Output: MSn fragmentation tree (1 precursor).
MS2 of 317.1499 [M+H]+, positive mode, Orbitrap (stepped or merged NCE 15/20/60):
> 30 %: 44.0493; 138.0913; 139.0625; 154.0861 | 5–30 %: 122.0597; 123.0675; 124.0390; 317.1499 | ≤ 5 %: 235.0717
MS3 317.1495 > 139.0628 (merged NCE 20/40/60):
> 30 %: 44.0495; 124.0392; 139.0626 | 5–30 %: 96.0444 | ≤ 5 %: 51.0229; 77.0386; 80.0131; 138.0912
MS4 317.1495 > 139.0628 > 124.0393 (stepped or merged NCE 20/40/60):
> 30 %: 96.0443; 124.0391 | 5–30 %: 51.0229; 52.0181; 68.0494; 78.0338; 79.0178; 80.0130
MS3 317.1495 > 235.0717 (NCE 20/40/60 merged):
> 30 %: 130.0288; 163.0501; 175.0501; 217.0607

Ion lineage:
C17H21N2O4+ -(C10H12NO2)-> C7H9NO2+ -(CH3)-> C6H6NO2+
{"formula": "C17H20N2O4", "smiles": "c1cccc(OCCNC(=O)Nc2ccc(OC)cc2OC)c1"}
